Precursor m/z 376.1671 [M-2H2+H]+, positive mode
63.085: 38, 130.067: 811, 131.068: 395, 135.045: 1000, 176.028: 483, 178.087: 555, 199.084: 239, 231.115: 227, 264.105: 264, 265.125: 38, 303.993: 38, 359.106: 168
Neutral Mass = 379.1896
Candidate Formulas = C20H22FN7 (-2.5 ppm), C14H27ClFN7O2 (+3.3 ppm), C22H25N3O3 (+4.0 ppm), C18H29F3NO2P (+6.1 ppm); 58 CHNOPSFCl formulas within 10 ppm
Formula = C22H25N3O3
Diagnostic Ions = 135.045 = methylenedioxybenzyl or methoxybenzoyl
Smiles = c1ccc2c(c1)N(CC(=O)N1CCN(C(=O)c3cccc(OC)c3)CC1)CC2
Instrument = Bruker timsTOF Pro 2
Collision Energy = 20 eV
Ccs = 191.6
